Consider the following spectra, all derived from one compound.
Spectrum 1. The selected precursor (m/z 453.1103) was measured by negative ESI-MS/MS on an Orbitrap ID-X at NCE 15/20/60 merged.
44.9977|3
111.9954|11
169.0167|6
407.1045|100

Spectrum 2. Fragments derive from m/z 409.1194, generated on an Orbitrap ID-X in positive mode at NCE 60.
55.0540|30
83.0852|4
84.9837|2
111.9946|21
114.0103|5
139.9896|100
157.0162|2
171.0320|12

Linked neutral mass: 408.1121 from 453.1103 as [M+HCOO]-; 408.1121 from 409.1194 as [M+H]+
Q: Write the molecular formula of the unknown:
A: C19H22Cl2N4O2
Q: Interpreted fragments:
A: from the [M+H]+ precursor, 171.0320 C7H8ClN2O+, 139.9896 C6H3ClNO+, 114.0103 C5H5ClN+, 111.9946 C5H3ClN+, 55.0540 C4H7+
Q: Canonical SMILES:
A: CC(C)CC(CN(C)C(=O)c1ccncc1Cl)NC(=O)c1ccncc1Cl
